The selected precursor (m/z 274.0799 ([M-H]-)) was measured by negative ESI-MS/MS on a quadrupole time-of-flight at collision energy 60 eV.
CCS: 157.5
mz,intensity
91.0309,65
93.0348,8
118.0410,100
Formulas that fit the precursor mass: C14H11F2N3O (+0.6 ppm), C7H19FN3O3PS (+1.1 ppm), C16H15ClFN (-1.9 ppm), C9H11F6N3 (+5.3 ppm), C9H14FN5O2S (+7.1 ppm); 28 CHNOPSFCl formulas within 10 ppm
Which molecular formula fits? C14H11F2N3O
Product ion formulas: 118.0410 C6H4N3-, 93.0348 C6H5O-
Best-matching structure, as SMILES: N#Cc1ccc(NCc2ccccc2OC(F)F)nc1
